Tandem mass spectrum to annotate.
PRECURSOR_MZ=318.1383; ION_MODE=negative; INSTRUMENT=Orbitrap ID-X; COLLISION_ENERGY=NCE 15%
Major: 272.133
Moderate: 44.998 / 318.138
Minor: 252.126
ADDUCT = [M+HCOO]-
FORMULA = C11H17F2N5O
SMILES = Cn1nncc1CNC(=O)NC1CCC(F)(F)CC1
NAME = 1-(4,4-difluorocyclohexyl)-3-[(1-methyl-1H-1,2,3-triazol-5-yl)methyl]urea
